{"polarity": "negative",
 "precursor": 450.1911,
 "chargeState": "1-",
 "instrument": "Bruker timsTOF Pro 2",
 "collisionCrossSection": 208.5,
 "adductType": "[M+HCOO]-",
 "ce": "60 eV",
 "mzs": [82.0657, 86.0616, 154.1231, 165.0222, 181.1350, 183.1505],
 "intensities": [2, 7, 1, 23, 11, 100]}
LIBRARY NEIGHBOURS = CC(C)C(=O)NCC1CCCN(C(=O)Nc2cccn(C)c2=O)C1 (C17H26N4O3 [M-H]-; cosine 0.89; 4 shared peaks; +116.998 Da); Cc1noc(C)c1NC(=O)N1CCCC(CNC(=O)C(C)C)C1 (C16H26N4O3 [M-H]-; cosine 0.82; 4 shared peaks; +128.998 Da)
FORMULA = C20H28ClN5O2
PRECURSOR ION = C21H29ClN5O4-
SMILES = CCCC(=O)NCC1CCCN(C(=O)NCc2nc3cccc(Cl)c3n2C)C1
